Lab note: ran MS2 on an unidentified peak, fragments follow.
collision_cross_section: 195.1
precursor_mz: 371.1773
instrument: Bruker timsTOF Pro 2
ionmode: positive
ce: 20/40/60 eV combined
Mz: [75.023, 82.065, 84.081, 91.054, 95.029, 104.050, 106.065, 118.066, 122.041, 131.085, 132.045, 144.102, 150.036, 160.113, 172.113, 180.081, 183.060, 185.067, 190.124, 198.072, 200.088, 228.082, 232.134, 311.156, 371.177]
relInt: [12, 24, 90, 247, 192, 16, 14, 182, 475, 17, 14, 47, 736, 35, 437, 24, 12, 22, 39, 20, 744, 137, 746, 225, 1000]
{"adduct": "[M+H]+", "neutral_losses": "C2H4O2 (acetic acid) to 311.156", "formula": "C21H23FN2O3", "name": "1-{[(4-fluorophenyl)carbamoyl](phenyl)methyl}piperidin-4-yl acetate", "smiles": "C(=O)(Nc1ccc(F)cc1)C(c1ccccc1)N1CCC(OC(C)=O)CC1"}
